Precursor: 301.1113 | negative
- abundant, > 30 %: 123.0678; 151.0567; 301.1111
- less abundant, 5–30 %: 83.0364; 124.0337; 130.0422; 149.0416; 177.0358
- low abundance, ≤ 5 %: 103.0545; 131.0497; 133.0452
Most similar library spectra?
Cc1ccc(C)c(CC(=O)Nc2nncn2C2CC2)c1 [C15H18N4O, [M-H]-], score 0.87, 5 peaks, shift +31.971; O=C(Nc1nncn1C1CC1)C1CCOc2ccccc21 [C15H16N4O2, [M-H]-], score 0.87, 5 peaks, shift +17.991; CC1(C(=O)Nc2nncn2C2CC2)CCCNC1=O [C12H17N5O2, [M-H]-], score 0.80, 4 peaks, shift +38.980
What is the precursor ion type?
[M-H]-
Suggest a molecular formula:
C15H15FN4O2
Identify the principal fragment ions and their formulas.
177.0358 C10H6FO2-, 151.0567 C9H8FO-, 123.0678 C5H7N4-
Proposed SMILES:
c1cc(F)c2c(c1)C(C(=O)Nc1nncn1C1CC1)CCO2
Instrument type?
Bruker timsTOF Pro 2
CE:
20/40/60 eV combined
CCS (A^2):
167.7
